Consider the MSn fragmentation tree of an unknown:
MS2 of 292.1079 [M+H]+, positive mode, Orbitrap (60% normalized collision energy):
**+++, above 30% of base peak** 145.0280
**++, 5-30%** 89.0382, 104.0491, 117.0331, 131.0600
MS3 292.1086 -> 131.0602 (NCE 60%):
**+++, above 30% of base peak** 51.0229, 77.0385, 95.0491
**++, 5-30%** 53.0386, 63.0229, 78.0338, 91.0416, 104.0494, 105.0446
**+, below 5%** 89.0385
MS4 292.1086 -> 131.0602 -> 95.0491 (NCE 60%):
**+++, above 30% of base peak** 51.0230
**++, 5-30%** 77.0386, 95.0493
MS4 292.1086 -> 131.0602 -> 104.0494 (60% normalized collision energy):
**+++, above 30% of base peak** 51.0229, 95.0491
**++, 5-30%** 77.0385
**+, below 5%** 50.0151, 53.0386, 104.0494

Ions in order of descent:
C17H14N3O2+ -(C9H7NO2)-> C8H7N2+ -(CHN)-> C7H6N+
- Which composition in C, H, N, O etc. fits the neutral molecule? C17H13N3O2
- Translate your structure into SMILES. O=C(NCc1nc2ccccc2[nH]1)c1coc2ccccc12
